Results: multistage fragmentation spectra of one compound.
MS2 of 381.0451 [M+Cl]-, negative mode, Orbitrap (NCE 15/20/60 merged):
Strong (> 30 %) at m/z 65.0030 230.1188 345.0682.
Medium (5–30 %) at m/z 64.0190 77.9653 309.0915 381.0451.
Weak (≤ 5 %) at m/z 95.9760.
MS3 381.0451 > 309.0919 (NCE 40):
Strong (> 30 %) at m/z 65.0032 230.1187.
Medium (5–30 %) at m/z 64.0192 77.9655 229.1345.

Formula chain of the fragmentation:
C14H19Cl2N2O4S- -(Cl2H2)-> C14H17N2O4S-
{"formula": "C14H19ClN2O4S", "smiles": "c1(S(N)(=O)=O)cc(C(=O)NC(C)C2CC3CCC2C3)oc1Cl"}
